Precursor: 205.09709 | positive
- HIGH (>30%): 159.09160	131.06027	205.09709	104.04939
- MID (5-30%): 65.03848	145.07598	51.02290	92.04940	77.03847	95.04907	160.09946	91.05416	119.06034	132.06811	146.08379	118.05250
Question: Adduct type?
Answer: [M+H]+
Question: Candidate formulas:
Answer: C11H12N2O2 (-0.3 ppm), C6H13ClN6 (+3.9 ppm)
Question: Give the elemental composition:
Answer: C11H12N2O2
Question: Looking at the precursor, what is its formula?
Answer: C11H13N2O2+
Question: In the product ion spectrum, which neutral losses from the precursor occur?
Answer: CH2O2 (formic acid (or H2O + CO)) to 159.09160, C2H4O2 (acetic acid) to 145.07598
Question: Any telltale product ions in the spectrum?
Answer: 77.03847 = phenyl
Question: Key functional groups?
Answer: carboxylic acid, benzene ring, imidazole
Question: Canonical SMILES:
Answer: CCc1nc2ccccc2n1CC(=O)O
Question: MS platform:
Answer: Orbitrap ID-X, MSn scans merged into one pseudo-MS2
Question: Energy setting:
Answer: stepped or merged NCE 20/40/45/60
